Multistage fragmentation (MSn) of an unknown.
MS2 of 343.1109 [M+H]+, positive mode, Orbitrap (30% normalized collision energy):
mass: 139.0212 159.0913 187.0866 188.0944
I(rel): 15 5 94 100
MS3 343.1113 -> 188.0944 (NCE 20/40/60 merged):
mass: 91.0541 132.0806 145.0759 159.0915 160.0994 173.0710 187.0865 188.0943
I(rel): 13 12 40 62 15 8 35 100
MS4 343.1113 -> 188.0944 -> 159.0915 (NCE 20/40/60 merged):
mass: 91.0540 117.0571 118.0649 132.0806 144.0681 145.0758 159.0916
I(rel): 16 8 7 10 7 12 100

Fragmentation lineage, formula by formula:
C18H19N2O3S+ -(C7H7O2S)-> C11H12N2O+ -(CHO)-> C10H11N2+
Assigned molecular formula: C18H18N2O3S
Suggested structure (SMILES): Cc1ccc(S(=O)(=O)Cc2nc3cc(C)c(C)cc3[nH]c2=O)cc1
Title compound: 6,7-dimethyl-3-{[(4-methylphenyl)sulfonyl]methyl}quinoxalin-2(1H)-one
